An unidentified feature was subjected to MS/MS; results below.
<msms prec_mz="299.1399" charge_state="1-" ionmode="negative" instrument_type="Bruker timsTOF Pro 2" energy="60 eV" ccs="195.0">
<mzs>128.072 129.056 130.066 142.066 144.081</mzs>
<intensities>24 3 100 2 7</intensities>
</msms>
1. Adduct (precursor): [M-H]-
2. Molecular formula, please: C17H20N2O3
3. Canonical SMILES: Cc1cn(CC(=O)N2CCC(C(=O)O)CC2)c2ccccc12
4. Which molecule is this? 1-[2-(3-methyl-1H-indol-1-yl)acetyl]piperidine-4-carboxylic acid
